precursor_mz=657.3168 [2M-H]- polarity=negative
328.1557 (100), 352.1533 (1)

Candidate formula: C19H23NO4. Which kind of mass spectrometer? Bruker timsTOF Pro 2. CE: 20 eV. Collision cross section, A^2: 261.6.
